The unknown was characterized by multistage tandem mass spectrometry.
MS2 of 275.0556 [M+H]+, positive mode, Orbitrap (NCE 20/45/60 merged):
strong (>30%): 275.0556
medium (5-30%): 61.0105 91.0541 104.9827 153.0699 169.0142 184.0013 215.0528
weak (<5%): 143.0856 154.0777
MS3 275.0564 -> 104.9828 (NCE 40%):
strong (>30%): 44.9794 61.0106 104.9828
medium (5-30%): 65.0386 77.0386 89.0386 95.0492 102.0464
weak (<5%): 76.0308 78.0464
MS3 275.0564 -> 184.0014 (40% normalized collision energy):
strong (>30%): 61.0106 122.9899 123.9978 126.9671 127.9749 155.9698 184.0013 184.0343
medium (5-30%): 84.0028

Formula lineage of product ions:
C15H15OS2+ -(C12H10O)-> C3H5S2+
C15H15OS2+ -(C7H7)-> C8H8OS2+
Elemental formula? C15H14OS2
Proposed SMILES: O=C1C(=Cc2ccccc2)CCC1=C1SCCS1
